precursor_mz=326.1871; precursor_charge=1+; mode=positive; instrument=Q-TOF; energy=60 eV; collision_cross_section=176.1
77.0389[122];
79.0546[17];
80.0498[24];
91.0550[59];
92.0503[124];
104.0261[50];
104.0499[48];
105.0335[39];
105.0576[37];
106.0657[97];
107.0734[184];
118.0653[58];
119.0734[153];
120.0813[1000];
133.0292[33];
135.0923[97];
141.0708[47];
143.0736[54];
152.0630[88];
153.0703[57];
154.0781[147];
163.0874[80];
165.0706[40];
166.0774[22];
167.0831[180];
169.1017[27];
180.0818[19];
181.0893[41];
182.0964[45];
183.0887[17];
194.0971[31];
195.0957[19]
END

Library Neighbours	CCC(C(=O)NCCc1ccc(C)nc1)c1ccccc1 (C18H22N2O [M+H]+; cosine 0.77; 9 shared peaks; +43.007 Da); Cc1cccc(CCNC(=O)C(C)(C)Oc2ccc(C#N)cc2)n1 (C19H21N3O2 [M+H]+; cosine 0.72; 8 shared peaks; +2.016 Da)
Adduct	[M+H]+
Formula	C19H23N3O2
Fragments	120.0813 C8H10N+; 119.0734 C8H9N+; 107.0734 C7H9N+; 92.0503 C6H6N+; 77.0389 C6H5+
Smiles	CCCNC(=O)c1cccc(C(=O)NCCc2ccc(C)nc2)c1
